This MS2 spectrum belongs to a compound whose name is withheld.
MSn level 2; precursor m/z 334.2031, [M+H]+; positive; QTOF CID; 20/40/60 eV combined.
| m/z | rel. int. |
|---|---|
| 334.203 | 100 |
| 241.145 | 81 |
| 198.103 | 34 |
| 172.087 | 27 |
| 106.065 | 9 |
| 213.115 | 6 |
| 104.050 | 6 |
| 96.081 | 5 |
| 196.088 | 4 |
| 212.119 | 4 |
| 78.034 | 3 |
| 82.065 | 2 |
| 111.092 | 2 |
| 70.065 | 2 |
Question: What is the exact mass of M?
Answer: 333.1953
Question: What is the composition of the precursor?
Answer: C20H24N5+
Question: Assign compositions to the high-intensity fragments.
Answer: 241.145 C14H17N4+; 213.115 C12H13N4+; 198.103 C12H12N3+; 172.087 C10H10N3+; 106.065 C7H8N+
Question: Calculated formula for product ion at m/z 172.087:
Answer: C10H10N3+
Question: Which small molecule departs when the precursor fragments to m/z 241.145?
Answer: C6H7N
Question: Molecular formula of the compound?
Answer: C20H23N5
Question: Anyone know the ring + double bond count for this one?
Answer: 12
Question: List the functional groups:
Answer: tertiary amine; benzene ring; pyridine; piperidine
Question: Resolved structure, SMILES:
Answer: c1ccc(-c2nc(C3CCCN(CCc4cccnc4)C3)n[nH]2)cc1
